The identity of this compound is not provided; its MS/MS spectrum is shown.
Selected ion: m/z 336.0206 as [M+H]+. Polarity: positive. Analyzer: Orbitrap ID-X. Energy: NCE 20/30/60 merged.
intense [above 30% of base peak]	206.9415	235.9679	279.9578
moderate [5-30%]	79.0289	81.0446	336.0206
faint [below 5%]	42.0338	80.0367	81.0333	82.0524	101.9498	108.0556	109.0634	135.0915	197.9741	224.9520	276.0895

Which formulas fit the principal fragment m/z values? 279.9578 C6H7IN3O2+; 235.9679 C5H7IN3+; 206.9415 C4H4IN2+; 108.0556 C5H6N3+; 82.0524 C4H6N2+; 81.0446 C4H5N2+; 81.0333 C5H5O+; 79.0289 C4H3N2+
Which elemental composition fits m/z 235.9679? C5H7IN3+
NEUTRAL_LOSSES: C4H8 (butene) to 279.9578; C5H8O2 (C5H8O2 (Boc group as isobutene + CO2)) to 235.9679
Based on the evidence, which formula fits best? C10H14IN3O2
Resolved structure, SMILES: CC(C)(C)OC(=O)N1Cc2[nH]nc(I)c2C1
